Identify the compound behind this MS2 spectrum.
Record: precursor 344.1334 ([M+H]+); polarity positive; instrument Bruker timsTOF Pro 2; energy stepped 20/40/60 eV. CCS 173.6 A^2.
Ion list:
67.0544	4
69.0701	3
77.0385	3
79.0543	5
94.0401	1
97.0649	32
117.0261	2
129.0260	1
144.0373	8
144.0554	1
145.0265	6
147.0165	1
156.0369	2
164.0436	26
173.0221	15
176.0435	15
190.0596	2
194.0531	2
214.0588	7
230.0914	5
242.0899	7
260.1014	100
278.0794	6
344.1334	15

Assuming [M+H]+, what neutral mass results? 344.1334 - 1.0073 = 343.1261 Da.
With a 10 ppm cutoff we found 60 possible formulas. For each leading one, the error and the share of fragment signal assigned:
C15H20F2N3O2P 0.0 ppm, 100%
C14H16F3N5O2 +1.5 ppm, 98%
C10H18N9O3P -2.6 ppm, 94%
C14H19F2N5OS -5.0 ppm, 95%
Fragment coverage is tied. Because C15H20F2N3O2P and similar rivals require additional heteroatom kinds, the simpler C14H16F3N5O2 is chosen (+1.5 ppm; RDBE 8).
Main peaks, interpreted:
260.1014 C11H13F3N3O+, loss of C3H4N2O
242.0899 C11H11F3N3+, loss of C3H6N2O2
214.0588 C9H7F3N3+, loss of C5H10N2O2
176.0435 C6H5F3N3+, loss of C8H12N2O2
164.0436 C5H5F3N3+, loss of C9H12N2O2
144.0373 C5H4F2N3+, loss of C9H13FN2O2
97.0649 C6H9O+, loss of C8H8F3N5O
The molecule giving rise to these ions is Cc1noc(C(Nc2nccc(C(F)(F)F)n2)C2CCOCC2)n1 (C14H16F3N5O2).
